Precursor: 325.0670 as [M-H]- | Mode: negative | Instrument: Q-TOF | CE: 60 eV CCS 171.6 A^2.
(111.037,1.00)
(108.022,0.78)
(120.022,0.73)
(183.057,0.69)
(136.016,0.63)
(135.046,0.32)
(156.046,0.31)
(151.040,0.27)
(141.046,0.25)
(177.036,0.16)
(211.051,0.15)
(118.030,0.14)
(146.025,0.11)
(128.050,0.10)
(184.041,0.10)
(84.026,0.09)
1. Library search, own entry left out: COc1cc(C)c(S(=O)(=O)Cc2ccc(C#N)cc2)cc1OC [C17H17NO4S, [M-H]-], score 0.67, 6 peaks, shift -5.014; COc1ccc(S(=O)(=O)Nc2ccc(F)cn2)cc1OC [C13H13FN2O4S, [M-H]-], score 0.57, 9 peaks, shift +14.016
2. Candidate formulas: C10H18ClF3O6 (-0.4 ppm), C14H15FN2O4S (+1.9 ppm), C14H10N6O4 (-6.4 ppm), C9H19ClF3N2O3P (-9.6 ppm); 85 CHNOPSFCl formulas within 10 ppm
3. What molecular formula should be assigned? C14H15FN2O4S
4. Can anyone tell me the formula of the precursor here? C14H14FN2O4S-
5. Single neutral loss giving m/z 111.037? C9H10O4S
6. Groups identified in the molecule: methoxy, sulfonamide, benzene ring, pyridine, aryl fluoride
7. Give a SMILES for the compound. COc1cc(C)c(S(=O)(=O)Nc2ccc(F)cn2)cc1OC
